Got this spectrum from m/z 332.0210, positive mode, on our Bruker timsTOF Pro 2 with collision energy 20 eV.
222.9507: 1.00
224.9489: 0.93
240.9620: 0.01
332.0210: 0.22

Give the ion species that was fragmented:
[M+H]+
Predicted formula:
C12H12BrF2N3O
Elemental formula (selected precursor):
C12H13BrF2N3O+
Can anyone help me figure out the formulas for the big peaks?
222.9507 C8H4BrN2O+
Which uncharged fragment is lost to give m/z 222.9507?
C4H9F2N
Which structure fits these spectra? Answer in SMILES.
C(=O)(c1cc(Br)cc2[nH]cnc12)N(CC)CC(F)F
What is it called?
6-bromo-N-(2,2-difluoroethyl)-N-ethyl-1H-1,3-benzodiazole-4-carboxamide
